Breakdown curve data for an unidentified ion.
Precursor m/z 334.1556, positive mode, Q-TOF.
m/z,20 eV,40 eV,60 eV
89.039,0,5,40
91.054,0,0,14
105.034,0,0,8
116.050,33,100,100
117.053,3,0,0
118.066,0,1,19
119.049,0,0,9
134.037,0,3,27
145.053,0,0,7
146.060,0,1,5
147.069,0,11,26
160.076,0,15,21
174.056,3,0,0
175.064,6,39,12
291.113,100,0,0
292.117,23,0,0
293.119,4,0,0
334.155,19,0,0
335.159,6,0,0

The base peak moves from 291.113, C18H15N2O2+, at the lowest energy to 116.050, C8H6N+, at the highest.
Fragmented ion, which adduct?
[M+H]+
Fragment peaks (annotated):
291.113 C18H15N2O2+, 175.064 C10H9NO2+, 160.076 C10H10NO+, 147.069 C9H9NO+, 118.066 C8H8N+, 116.050 C8H6N+, 91.054 C7H7+, 89.039 C7H5+
Which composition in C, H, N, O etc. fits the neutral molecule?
C20H19N3O2
Any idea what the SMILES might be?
CN1CC(C(=O)N(C)Cc2cccc(C#N)c2)c2ccccc2C1=O
